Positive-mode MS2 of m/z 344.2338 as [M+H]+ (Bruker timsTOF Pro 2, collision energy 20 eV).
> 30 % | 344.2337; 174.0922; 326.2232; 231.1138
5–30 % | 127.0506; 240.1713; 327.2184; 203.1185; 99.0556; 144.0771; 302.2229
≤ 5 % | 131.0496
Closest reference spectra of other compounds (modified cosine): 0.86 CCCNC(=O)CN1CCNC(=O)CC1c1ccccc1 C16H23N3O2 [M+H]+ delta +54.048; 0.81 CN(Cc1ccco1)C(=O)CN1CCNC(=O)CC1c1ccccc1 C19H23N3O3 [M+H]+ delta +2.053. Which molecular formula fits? C20H29N3O2. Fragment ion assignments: 326.2232 C20H28N3O+; 240.1713 C12H22N3O2+; 231.1138 C13H15N2O2+; 203.1185 C12H15N2O+; 174.0922 C11H12NO+; 144.0771 C5H10N3O2+; 127.0506 C5H7N2O2+; 99.0556 C4H7N2O+. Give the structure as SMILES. O=C1CC(c2ccccc2)N(CC(=O)NC2CCCCCC2)CCN1. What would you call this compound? N-cycloheptyl-2-(5-oxo-7-phenyl-1,4-diazepan-1-yl)acetamide.
